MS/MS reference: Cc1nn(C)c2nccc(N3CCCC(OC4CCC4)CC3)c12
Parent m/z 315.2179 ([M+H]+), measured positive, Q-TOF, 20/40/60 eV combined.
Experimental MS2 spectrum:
147.0799, 10; 161.0955, 5; 162.1014, 10; 175.0988, 17 "C9H11N4+"; 189.1143, 8 "C10H13N4+"; 201.1143, 9 "C11H13N4+"; 203.1297, 8 "C11H15N4+"; 215.1297, 3 "C12H15N4+"; 229.1454, 4 "C13H17N4+"; 243.1610, 25 "C14H19N4+"; 287.1873, 17 "C16H23N4O+"; 315.2186, 100 "C18H27N4O+"
